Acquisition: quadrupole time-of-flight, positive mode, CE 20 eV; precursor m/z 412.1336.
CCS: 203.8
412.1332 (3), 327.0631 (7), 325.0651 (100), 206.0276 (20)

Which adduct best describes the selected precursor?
[M+H]+
Formulas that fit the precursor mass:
C20H19FN5O2P (+0.7 ppm), C21H21N3O4S (+2.5 ppm), C14H22FN3O10 (-6.3 ppm); 179 CHNOPSFCl formulas within 10 ppm
Elemental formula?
C21H21N3O4S
What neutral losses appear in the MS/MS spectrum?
C4H9NO (morpholine) to 325.0651
What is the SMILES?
Cc1ccc(-c2nc(C)c(C(=O)Nc3ccccc3C(=O)N3CCOCC3)s2)o1
